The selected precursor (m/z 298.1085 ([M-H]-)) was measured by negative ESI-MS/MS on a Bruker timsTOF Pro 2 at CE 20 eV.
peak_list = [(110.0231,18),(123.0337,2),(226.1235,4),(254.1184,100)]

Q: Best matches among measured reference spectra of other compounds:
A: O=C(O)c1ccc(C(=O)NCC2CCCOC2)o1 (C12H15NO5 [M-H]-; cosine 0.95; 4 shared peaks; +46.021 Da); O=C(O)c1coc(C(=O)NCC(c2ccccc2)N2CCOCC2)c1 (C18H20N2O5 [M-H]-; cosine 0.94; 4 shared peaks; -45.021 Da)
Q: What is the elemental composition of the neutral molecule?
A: C17H17NO4
Q: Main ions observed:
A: 254.1184 C16H16NO2-; 226.1235 C15H16NO-; 110.0231 C5H4NO2-
Q: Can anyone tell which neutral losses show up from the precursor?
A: CO2 (carbon dioxide) to 254.1184
Q: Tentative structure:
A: O=C(O)c1ccc(C(=O)N2CCCC2Cc2ccccc2)o1
Q: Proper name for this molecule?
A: 5-(2-benzylpyrrolidine-1-carbonyl)furan-2-carboxylic acid
